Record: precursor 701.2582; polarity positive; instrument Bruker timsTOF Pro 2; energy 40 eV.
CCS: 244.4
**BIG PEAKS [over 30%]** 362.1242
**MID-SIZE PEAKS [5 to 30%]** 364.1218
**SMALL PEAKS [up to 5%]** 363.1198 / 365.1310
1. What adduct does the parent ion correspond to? [2M+Na]+
2. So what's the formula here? C16H22ClN3O3
3. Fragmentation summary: 362.1242 C16H22ClN3NaO3+
